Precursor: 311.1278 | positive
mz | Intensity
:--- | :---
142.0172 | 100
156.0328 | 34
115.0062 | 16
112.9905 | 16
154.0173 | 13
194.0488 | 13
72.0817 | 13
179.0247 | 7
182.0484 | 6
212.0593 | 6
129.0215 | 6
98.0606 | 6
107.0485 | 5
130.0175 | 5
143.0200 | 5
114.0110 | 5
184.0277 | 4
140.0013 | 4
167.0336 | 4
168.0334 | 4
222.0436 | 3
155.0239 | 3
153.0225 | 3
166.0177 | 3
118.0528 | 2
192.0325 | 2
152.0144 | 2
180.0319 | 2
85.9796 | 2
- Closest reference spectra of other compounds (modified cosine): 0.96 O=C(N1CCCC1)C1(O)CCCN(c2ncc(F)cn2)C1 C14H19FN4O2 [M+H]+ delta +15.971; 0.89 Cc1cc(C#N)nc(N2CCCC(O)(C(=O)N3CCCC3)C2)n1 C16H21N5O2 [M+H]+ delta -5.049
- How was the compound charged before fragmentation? [M+H]+
- So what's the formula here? C14H19ClN4O2
- Moieties: amide; alcohol; piperidine; pyrrolidine; pyrimidine; aryl chloride
- Structure, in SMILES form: n1cc(Cl)cnc1N1CCCC(O)(C(=O)N2CCCC2)C1
- Name: 1-(5-chloropyrimidin-2-yl)-3-(pyrrolidine-1-carbonyl)piperidin-3-ol
- Instrument: Bruker timsTOF Pro 2
- Collision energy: 60 eV
- CCS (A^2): 168.2
